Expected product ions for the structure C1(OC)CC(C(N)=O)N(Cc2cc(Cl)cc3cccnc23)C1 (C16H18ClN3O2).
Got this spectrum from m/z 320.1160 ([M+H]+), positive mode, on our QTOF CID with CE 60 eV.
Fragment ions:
-----
'114.0474' '5'
'140.0505' '10' <C10H6N+>
'141.0582' '100' <C10H7N+>
'149.0161' '2'
'176.0269' '93' <C10H7ClN+>
-----
Collision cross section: 167.1
